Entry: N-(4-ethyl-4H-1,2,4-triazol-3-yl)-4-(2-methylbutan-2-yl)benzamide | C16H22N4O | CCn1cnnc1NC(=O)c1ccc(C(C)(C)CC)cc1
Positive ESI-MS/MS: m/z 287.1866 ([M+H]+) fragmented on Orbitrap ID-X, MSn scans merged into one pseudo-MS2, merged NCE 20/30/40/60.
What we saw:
65.039 : 0.15; 77.039 : 0.15;
89.039 : 0.13; 90.046 : 0.19;
91.054 : 0.43; 95.049 : 0.14;
103.054 : 0.19; 115.054 : 0.29;
117.070 : 0.57; 118.078 : 1.00;
146.073 : 0.29; 175.112 : 0.85
